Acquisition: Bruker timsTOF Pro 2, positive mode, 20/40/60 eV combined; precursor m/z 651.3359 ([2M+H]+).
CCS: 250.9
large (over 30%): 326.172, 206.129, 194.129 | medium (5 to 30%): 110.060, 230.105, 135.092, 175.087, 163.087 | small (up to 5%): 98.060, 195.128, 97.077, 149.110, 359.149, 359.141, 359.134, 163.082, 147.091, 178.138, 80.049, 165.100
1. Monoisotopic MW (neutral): 325.1651
2. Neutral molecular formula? C16H19N7O
3. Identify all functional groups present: lactam; nitrile; pyrazole
4. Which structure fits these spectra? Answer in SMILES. Cc1c(C2C(CNc3cnc(C#N)cn3)CC(=O)N2C)cnn1C
